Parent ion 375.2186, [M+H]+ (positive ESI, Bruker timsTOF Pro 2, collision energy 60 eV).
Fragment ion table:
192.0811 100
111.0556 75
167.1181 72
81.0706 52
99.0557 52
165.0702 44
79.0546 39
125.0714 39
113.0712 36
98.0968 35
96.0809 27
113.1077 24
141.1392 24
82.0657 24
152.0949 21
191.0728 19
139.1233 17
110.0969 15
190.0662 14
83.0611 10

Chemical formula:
C23H26N4O
How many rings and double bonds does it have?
13
Canonical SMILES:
CN1C2CCC1CN(C(=O)NCc1ccc(-c3ccccc3C#N)cc1)CC2
Q: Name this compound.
N-({2'-cyano-[1,1'-biphenyl]-4-yl}methyl)-9-methyl-3,9-diazabicyclo[4.2.1]nonane-3-carboxamide
